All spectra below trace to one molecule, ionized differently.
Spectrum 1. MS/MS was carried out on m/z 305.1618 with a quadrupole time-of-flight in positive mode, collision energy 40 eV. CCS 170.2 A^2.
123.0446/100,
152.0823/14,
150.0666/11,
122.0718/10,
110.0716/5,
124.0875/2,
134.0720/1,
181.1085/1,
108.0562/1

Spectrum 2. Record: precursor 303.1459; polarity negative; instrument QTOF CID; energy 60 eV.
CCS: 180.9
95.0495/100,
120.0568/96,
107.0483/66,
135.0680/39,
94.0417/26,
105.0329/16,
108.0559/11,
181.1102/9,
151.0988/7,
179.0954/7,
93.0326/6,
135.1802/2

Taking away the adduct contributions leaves 304.1545 from 305.1618 as [M+H]+; 304.1532 from 303.1459 as [M-H]-.
Question: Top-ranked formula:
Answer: C15H20N4O3
Question: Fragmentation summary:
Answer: from the [M+H]+ precursor, 152.0823 C7H10N3O+, 150.0666 C7H8N3O+, 123.0446 C7H7O2+, 122.0718 C6H8N3+, 110.0716 C5H8N3+
Question: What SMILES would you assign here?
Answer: Cc1cc(C)c(C(=O)N(C)CC2OCCC2c2ncn[nH]2)o1
